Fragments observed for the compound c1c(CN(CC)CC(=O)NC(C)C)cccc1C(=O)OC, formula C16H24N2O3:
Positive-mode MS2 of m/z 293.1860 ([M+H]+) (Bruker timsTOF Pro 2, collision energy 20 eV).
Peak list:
LARGE (> 30 %):
206.1182 [C12H16NO2+]	293.1867 [C16H25N2O3+]
MEDIUM (5–30 %):
149.0602 [C9H9O2+]
SMALL (≤ 5 %):
143.1184 [C7H15N2O+]
Collision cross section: 173.2
